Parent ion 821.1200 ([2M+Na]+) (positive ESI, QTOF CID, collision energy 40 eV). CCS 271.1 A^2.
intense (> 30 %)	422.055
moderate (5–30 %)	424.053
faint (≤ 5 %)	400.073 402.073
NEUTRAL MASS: 399.0656
FORMULA: C16H18ClN3O5S
